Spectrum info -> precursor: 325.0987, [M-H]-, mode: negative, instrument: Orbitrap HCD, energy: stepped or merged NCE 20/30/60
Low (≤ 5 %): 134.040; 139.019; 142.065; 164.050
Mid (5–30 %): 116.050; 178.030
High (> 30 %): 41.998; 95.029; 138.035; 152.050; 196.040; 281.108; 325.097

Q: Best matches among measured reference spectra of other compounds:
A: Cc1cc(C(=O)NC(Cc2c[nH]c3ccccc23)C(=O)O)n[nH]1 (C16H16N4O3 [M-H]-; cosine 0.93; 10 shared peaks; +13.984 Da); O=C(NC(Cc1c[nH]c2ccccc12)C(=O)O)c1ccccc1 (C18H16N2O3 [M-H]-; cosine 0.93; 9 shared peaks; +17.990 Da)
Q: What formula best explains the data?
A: C18H15FN2O3
Q: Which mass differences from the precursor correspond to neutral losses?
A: CO2 (carbon dioxide) to 281.108
Q: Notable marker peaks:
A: 41.998 = cyanate
Q: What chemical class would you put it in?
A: Benzene and substituted derivatives / Benzoic acids and derivatives
Q: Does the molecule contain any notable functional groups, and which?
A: carboxylic acid, amide, benzene ring, indole, aryl fluoride
Q: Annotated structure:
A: O=C(NC(Cc1c[nH]c2ccccc12)C(=O)O)c1ccc(F)cc1
Q: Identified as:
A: 2-[(4-fluorobenzoyl)amino]-3-(1H-indol-3-yl)propanoic acid
